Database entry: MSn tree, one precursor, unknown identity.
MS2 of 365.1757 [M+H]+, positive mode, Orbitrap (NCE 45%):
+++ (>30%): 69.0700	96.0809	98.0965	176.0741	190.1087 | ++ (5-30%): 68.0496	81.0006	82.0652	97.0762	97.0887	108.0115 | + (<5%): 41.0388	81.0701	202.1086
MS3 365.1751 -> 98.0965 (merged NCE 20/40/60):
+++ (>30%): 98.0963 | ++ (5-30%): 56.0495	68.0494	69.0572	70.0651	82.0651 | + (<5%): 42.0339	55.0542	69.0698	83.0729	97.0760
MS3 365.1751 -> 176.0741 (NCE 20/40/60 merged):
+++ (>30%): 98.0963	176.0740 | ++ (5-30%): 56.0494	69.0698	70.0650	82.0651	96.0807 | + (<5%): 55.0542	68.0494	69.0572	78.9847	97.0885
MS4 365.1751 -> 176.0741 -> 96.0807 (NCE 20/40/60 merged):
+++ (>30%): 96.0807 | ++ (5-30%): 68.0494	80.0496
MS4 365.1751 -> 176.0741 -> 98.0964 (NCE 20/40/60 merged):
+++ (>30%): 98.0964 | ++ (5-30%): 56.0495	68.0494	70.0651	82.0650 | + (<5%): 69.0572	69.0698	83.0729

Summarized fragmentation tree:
C16H25N6O2S+ -(C10H13N5O2S)-> C6H12N+
C16H25N6O2S+ -(C9H11N5)-> C7H14NO2S+ -(CH4O2S)-> C6H10N+
C16H25N6O2S+ -(C9H11N5)-> C7H14NO2S+ -(CH2O2S)-> C6H12N+
Write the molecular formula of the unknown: C16H24N6O2S
Connectivity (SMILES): Cc1cc(C)n(-c2ccnc(NC3CCN(S(C)(=O)=O)CC3C)n2)n1
